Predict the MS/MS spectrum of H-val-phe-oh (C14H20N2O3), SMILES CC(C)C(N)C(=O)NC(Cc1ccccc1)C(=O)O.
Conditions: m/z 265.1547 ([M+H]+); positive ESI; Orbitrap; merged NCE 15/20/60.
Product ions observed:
55.0541 | 34; 57.0572 | 2
72.0806 | 100; 103.0540 | 2
120.0807 | 15; 166.0864 | 25
219.1496 | 2; 265.1549 | 13
